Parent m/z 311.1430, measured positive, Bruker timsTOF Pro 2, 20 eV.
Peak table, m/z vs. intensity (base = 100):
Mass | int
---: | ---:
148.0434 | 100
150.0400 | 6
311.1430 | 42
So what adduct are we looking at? [M+H]+. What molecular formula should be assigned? C15H22N2O3S. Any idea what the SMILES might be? Cc1cccc(CCNC(=O)CN2CCS(=O)(=O)CC2)c1. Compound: 2-(1,1-dioxo-1lambda6-thiomorpholin-4-yl)-N-[2-(3-methylphenyl)ethyl]acetamide.
